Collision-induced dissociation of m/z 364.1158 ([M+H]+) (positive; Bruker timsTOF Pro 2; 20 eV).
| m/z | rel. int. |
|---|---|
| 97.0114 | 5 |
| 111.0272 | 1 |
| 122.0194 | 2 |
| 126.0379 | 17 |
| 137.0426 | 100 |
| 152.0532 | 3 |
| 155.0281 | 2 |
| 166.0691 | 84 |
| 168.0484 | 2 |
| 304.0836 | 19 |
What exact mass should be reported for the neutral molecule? 363.1075
Elemental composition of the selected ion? C17H22N3O2S2+
What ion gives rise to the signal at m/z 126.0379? C6H8NS+
Top-ranked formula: C17H21N3O2S2
Determine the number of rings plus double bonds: 9
Compound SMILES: CSc1ccc(CN(C)C(=O)CC(NC(N)=O)c2cccs2)cc1
